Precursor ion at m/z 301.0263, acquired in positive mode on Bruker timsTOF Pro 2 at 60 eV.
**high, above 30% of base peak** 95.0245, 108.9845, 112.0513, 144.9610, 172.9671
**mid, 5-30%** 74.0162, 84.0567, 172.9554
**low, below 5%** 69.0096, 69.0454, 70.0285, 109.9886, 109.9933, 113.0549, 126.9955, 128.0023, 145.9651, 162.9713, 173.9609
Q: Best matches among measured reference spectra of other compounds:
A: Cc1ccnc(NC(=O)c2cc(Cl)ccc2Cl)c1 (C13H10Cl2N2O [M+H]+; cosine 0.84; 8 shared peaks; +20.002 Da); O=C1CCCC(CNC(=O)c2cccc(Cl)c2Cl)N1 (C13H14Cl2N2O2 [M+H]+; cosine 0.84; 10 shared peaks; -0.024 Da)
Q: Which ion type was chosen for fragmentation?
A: [M+H]+
Q: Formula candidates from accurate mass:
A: C11H10Cl2N4O2 (+3.1 ppm), C14H8N2O4S (-4.8 ppm), C8H6FN6O4P (+6.0 ppm); 71 CHNOPSFCl formulas within 10 ppm
Q: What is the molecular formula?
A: C11H10Cl2N4O2
Q: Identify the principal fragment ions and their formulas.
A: 144.9610 C6H3Cl2+; 112.0513 C4H6N3O+; 108.9845 C6H2Cl+
Q: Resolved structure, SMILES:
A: c1cc(Cl)c(C(=O)NCCc2nnc(N)o2)cc1Cl
